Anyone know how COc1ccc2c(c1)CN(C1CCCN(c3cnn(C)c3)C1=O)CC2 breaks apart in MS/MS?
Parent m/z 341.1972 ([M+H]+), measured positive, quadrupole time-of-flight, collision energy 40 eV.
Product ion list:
strong [>30%]: [150.103 / 216.139]
medium [5-30%]: [207.125 / 152.119 / 135.081 / 179.130 / 162.093 / 148.088 / 163.100 / 82.066 / 110.072]
weak [<5%]: [108.056]
Ion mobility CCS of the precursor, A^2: 185.5
